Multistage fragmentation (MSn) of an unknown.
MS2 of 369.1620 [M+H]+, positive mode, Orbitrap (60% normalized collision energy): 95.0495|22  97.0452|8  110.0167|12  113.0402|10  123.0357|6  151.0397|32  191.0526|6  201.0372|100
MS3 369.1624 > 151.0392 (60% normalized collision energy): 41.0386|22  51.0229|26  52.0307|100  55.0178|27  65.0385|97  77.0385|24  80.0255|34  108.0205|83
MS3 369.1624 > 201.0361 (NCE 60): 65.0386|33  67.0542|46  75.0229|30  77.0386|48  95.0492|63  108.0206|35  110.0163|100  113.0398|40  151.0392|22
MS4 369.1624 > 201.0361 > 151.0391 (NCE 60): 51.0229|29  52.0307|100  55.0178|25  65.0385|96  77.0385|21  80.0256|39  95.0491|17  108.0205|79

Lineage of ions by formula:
C18H23F2N2O4+ -(C10H16F2N2O)-> C8H7O3+
C18H23F2N2O4+ -(C9H16N2O)-> C9H7F2O3+ -(CF2)-> C8H7O3+
What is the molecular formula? C18H22F2N2O4. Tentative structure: C1CN(C(=O)c2ccc(OC)c(OC(F)F)c2)CCC1NC(=O)C1CC1.
